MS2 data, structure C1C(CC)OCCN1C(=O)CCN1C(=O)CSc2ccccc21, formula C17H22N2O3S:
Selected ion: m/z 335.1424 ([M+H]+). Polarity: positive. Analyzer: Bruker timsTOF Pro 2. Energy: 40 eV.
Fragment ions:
low [below 5%]: [220.043 116.107]
mid [5-30%]: [166.033 117.058]
high [above 30% of base peak]: [178.032 150.038]
